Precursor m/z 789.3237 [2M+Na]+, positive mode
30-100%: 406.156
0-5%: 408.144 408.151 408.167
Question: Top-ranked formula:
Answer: C21H25N3O2S
Question: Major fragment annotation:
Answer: 406.156 C21H25N3NaO2S+
Question: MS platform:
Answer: Bruker timsTOF Pro 2
Question: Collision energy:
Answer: 60 eV
Question: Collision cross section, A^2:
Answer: 269.9
